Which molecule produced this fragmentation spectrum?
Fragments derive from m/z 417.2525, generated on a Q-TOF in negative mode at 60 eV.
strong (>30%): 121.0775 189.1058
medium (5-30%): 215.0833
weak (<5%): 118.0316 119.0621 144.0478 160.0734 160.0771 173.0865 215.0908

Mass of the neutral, [M+HCOO]- basis: 417.2525 - 44.9982 = 372.2543 Da
Elemental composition C21H32N4O2 (+4.8 ppm, RDBE 8), picked from 24 formulas within 10 ppm.
Fragment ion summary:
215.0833 C12H11N2O2-, loss of C10H22N2O2
189.1058 C11H13N2O-, loss of C11H20N2O3
160.0771 C10H10NO-, loss of C12H23N3O3
121.0775 C7H9N2-, loss of C15H24N2O4
Bond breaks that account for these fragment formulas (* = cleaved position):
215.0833 *C(=O)NCc1cccc(NC(=O)C2CC2)c1
189.1058 *NCc1cccc(NC(=O)C2CC2)c1
160.0771 *c1cccc(NC(=O)C2CC2)c1
121.0775 *NCc1cccc(N*)c1
This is N-[3-({[(2,2,6,6-tetramethylpiperidin-4-yl)carbamoyl]amino}methyl)phenyl]cyclopropanecarboxamide (C21H32N4O2): CC1(C)CC(NC(=O)NCc2cccc(NC(=O)C3CC3)c2)CC(C)(C)N1
